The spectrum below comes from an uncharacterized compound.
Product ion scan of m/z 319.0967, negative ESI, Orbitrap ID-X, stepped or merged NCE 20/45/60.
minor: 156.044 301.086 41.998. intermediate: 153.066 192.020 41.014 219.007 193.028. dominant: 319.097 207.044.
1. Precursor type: [M-H]-
2. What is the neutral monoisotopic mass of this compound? 320.1040
3. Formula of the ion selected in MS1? C15H16ClN4O2-
4. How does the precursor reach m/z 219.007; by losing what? C6H12O
5. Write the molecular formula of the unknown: C15H17ClN4O2
6. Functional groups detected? amide, benzene ring, aryl chloride
7. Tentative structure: Cn1nc(-c2ccccc2Cl)nc1NC(=O)C1CCOCC1
